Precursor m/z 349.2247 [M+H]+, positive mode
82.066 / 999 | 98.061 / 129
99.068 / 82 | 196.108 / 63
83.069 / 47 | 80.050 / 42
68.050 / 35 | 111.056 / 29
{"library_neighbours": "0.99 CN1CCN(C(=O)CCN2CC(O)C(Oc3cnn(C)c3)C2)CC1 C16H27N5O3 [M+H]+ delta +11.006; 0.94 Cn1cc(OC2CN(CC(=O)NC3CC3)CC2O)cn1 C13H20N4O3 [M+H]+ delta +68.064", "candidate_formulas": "C16H33N2O4P (-1.1 ppm), C18H28N4O3 (+3.7 ppm), C16H30F2N4S (+4.3 ppm), C13H26F2N8O (-6.7 ppm), C23H28N2O (-7.9 ppm); 20 CHNOPSFCl formulas within 10 ppm", "formula": "C18H28N4O3", "fragments": "196.108 C9H14N3O2+, 98.061 C5H8NO+, 82.066 C5H8N+, 80.050 C5H6N+, 68.050 C4H6N+", "smiles": "Cn1cc(OC2CN(CC(=O)NCCC3=CCCCC3)CC2O)cn1", "instrument": "Bruker timsTOF Pro 2", "collision_energy": "60 eV", "ccs": "195.3"}
